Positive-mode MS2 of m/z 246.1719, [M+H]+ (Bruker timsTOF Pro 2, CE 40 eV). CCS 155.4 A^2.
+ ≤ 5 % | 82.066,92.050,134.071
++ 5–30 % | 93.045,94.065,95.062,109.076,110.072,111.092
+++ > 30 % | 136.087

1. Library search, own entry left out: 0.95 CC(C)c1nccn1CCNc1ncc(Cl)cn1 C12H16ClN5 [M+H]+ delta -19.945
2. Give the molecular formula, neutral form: C13H19N5
3. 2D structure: Cc1cnc(NCCn2ccnc2C(C)C)nc1
